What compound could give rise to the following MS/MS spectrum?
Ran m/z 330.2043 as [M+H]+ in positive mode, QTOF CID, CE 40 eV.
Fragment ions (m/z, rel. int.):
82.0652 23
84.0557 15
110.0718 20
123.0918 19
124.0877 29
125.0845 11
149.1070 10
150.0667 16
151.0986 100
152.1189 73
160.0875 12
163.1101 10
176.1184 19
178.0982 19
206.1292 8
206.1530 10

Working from [M+H]+: M = 330.2043 - 1.0073 = 329.1970 Da.
23 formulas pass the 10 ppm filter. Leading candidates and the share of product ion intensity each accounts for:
C13H24FN7O2 -1.6 ppm, 97%
C16H23N7O +1.9 ppm, 100%
C14H28N5O2P -3.2 ppm, 97%
We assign C16H23N7O, which fits the MS/MS peaks best (+1.9 ppm; RDBE = 9).
Explained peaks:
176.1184 C10H14N3+, loss of C6H10N4O
152.1189 C8H14N3+, loss of C8H10N4O
151.0986 C7H11N4+, loss of C9H13N3O
124.0877 C6H10N3+, loss of C10H14N4O
123.0918 C7H11N2+, loss of C9H13N5O
110.0718 C5H8N3+, loss of C11H16N4O
82.0652 C5H8N+, loss of C11H16N6O
Likely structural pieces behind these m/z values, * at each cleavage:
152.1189 *Nc1cc(C2CC2)n(CC)n1
151.0986 *C1Cn2c(C)nnc2CN1C
124.0877 *Nc1cc(C2CC2)n(*)n1
123.0918 *Cn1nc(*)cc1C1CC1
Assigned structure CCn1nc(NC(=O)C2Cn3c(C)nnc3CN2C)cc1C1CC1; molecular formula C16H23N7O.
